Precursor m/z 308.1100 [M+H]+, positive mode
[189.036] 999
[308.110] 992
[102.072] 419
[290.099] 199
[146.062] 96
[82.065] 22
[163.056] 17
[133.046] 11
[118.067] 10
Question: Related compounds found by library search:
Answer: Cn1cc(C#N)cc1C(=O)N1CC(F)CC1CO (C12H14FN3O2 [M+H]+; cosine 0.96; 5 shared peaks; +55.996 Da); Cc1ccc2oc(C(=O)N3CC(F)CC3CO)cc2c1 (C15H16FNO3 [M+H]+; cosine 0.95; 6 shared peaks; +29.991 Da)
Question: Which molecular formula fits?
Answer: C16H15F2NO3
Question: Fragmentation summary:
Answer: 290.099 C16H14F2NO2+, 146.062 C6H9FNO2+, 102.072 C5H9FN+
Question: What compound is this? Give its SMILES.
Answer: O=C(c1ccc(-c2ccccc2F)o1)N1CC(F)CC1CO
Question: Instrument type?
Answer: Bruker timsTOF Pro 2
Question: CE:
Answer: 20 eV
Question: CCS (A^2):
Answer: 166.6
